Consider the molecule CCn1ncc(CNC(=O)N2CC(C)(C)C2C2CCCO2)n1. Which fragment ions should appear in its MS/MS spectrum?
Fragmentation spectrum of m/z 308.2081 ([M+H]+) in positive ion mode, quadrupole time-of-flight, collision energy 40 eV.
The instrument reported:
85.065:17; 93.070:33; 97.065:80; 110.072:100; 111.044:18; 138.128:61; 139.112:83; 156.139:33
